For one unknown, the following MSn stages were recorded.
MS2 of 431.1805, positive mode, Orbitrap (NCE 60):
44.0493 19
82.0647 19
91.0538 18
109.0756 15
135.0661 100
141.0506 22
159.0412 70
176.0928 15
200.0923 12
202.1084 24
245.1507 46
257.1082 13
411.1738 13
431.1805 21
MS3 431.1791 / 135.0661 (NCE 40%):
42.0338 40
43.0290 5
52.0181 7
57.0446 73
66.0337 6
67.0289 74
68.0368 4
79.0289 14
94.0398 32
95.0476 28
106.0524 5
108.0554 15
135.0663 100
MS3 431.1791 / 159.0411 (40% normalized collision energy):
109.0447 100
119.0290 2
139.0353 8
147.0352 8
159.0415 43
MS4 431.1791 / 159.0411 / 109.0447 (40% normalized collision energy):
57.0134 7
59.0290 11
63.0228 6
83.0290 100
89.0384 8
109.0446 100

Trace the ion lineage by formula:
C21H22F3N6O+, minus C15H15F3N2O gives C6H7N4+
1. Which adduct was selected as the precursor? [M+H]+
2. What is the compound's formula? C21H21F3N6O
3. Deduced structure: Cc1nnc2ccc(N3CC4CN(C(=O)Cc5cccc(C(F)(F)F)c5)CC4C3)nn12
